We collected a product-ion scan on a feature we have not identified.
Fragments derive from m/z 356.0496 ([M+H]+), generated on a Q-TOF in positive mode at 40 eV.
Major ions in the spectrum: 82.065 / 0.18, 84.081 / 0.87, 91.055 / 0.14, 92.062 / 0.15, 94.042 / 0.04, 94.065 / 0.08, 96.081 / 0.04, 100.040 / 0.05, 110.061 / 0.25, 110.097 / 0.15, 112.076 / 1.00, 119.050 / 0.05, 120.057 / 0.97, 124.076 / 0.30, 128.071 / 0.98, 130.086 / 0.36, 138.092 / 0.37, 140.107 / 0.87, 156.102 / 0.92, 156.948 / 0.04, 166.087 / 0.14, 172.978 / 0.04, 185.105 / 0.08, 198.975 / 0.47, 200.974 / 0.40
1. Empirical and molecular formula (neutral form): C15H18BrNO4
2. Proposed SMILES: CC(Oc1ccccc1Br)C(=O)N1CCCC(C(=O)O)C1
